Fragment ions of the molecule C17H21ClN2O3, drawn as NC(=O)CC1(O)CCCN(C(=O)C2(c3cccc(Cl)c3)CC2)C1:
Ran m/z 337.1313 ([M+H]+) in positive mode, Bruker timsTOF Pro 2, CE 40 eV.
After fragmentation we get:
82.0651 4 C5H8N+
96.0811 13 C6H10N+
115.0545 46 C9H7+
116.0624 53 C9H8+
124.0759 3 C7H10NO+
141.1023 4 C7H13N2O+
151.0315 100 C9H8Cl+
179.0259 4 C10H8ClO+
Collision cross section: 175.2
